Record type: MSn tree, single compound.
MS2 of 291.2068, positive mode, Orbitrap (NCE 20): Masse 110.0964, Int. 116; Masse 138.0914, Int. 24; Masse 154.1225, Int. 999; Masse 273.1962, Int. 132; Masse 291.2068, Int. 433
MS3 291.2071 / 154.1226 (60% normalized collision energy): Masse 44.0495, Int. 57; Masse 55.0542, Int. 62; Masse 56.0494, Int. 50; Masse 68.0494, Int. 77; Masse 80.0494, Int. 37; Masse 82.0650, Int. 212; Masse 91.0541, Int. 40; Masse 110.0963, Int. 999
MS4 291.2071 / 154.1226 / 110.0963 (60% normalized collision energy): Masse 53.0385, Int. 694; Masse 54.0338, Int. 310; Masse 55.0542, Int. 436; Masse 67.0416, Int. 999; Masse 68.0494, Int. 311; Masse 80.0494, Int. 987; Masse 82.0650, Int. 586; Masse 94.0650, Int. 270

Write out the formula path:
C17H27N2O2+, minus C8H11NO gives C9H16NO+, minus C2H4O gives C7H12N+
Question: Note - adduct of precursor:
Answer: [M+H]+
Question: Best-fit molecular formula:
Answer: C17H26N2O2
Question: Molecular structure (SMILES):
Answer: CCc1ccc(O)c(NC(=O)CC(C)C2CCCNC2)c1
